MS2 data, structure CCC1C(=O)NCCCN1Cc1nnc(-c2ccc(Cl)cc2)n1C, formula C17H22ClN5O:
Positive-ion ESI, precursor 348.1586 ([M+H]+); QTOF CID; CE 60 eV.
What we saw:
Strong: [70.0654 [C4H8N+] 84.0811 [C5H10N+] 98.0971 [C6H12N+] 152.0267 194.0487 [C9H9ClN3+]]
Medium: [72.0811 [C4H10N+] 127.1235 [C7H15N2+]]
Ion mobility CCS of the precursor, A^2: 182.6
